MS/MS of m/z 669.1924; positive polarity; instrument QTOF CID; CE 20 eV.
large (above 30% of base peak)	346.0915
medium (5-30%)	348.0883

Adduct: [2M+Na]+
Formula: C16H21NO2S2
Fragments: 346.0915 C16H21NNaO2S2+
